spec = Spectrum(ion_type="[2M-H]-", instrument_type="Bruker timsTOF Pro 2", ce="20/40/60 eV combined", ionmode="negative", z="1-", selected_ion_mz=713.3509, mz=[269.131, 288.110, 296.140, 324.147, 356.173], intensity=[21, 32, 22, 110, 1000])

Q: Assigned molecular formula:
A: C18H23N5O3
Q: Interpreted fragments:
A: 356.173 C18H22N5O3-; 324.147 C17H18N5O2-; 288.110 C13H14N5O3-
Q: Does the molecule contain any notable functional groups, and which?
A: amide, methoxy, pyridine, pyrrolidine
Q: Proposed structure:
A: COC1CN(C(=O)c2ccc(OC3CCCC3)nc2)CC1c1c[nH]nn1
Q: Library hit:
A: 2-(cyclopentyloxy)-5-[(3S,4S)-3-methoxy-4-(1H-1,2,3-triazol-4-yl)pyrrolidine-1-carbonyl]pyridine
